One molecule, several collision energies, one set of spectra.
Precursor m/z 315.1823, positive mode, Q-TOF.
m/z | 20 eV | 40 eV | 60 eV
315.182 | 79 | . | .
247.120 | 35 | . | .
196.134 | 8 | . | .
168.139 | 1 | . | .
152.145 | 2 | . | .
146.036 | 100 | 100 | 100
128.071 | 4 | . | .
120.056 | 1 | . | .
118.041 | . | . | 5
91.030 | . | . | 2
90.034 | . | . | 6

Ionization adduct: [M+H]+
Key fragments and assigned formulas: 247.120 C12H15N4O2+, 146.036 C7H4N3O+
What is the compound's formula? C17H22N4O2
Please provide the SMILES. c1ccc2c(C(=O)N(CC3CCCO3)C3CCCC3)cnn2n1
Identity: N-cyclopentyl-N-[(oxolan-2-yl)methyl]pyrazolo[1,5-b]pyridazine-3-carboxamide
